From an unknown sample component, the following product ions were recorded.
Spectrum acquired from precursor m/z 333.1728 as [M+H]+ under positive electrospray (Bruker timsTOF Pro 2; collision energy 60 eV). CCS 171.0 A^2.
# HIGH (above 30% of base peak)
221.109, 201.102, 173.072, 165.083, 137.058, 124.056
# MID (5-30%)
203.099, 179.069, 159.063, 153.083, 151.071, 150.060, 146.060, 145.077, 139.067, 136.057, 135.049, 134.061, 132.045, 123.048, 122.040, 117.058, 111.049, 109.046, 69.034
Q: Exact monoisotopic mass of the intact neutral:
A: 332.1649
Q: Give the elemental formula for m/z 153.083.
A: C8H10FN2+
Q: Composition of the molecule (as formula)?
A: C17H21FN4O2
Q: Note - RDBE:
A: 9
Q: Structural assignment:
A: CC(C)c1noc(C(C)Nc2ccc(F)c(N3CCCC3=O)c2)n1
